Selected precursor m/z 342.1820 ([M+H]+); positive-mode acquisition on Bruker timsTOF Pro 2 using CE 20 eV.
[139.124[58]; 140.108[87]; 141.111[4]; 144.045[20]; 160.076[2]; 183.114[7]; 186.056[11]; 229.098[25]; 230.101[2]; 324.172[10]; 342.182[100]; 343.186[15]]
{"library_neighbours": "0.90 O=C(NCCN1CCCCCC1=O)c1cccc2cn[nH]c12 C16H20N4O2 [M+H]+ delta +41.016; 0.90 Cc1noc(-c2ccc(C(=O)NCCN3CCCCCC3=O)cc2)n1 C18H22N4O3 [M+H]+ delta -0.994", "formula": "C19H23N3O3", "fragments": "324.172 C19H22N3O2+; 229.098 C13H13N2O2+; 186.056 C11H8NO2+; 183.114 C9H15N2O2+; 144.045 C9H6NO+; 140.108 C8H14NO+; 139.124 C8H15N2+", "name": "5-methyl-N-[2-(2-oxoazepan-1-yl)ethyl]-3-phenyl-1,2-oxazole-4-carboxamide", "smiles": "Cc1onc(-c2ccccc2)c1C(=O)NCCN1CCCCCC1=O"}
